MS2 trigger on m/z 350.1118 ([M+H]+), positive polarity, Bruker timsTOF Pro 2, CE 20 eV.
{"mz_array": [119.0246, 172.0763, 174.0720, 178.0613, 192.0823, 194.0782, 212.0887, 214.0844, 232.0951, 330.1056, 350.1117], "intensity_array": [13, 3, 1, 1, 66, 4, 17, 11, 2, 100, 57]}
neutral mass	349.1038
precursor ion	C17H15F3N3O2+
fragments	330.1056 C17H14F2N3O2+, 212.0887 C11H12F2NO+, 192.0823 C11H11FNO+
formula	C17H14F3N3O2
smiles	N#Cc1cc(C(=O)N2CC(O)CC2c2ccccc2C(F)(F)F)c[nH]1
